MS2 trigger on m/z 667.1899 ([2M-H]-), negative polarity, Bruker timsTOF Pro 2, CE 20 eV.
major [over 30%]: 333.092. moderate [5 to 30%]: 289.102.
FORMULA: C16H18N2O4S
FRAGMENTS: 333.092 C16H17N2O4S-
